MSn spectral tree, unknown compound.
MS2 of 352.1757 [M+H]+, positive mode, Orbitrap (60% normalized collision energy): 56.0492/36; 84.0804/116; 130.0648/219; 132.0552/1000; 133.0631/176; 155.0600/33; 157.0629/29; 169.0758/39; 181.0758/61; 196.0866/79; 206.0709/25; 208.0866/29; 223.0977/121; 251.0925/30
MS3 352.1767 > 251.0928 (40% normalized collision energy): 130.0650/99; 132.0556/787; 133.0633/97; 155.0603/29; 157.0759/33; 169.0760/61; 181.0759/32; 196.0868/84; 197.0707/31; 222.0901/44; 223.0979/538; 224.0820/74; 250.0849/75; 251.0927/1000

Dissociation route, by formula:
C19H22N5O2+ -(C5H11NO)-> C14H11N4O+
formula	C19H21N5O2
smiles	O=C(c1cccc(NCc2cnc3ccnn3c2)c1)N1CCCC(O)C1
